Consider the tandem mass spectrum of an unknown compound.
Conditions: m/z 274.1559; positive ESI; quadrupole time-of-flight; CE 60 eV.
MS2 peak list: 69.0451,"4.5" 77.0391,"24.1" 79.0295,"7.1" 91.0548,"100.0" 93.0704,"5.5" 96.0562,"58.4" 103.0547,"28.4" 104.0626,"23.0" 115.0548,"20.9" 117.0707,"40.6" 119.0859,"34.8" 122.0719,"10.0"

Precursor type [M+H]+; M(neutral) = 274.1559 - 1.0073 = 273.1486 Da.
14 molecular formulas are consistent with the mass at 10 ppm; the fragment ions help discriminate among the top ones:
C12H20FN3O3 -0.9 ppm, 75%
C15H19N3O2 +3.3 ppm, 100%
C10H20ClN7 +6.4 ppm, 75%
C8H16FN9O +8.9 ppm, 100%
C10H17F2N7 -10.0 ppm, 94%
Fragment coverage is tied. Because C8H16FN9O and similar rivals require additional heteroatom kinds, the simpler C15H19N3O2 is chosen (+3.3 ppm; RDBE 8).
Annotated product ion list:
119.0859 C9H11+, loss of C6H9N3O2
117.0707 C9H9+, loss of C6H11N3O2
103.0547 C8H7+, loss of C7H13N3O2
96.0562 C4H6N3+, loss of C11H14O2
91.0548 C7H7+, loss of C8H13N3O2; benzyl/tropylium
Confirmed: COC(=O)Cn1ccc(NC(C)c2ccccc2C)n1 (C15H19N3O2).
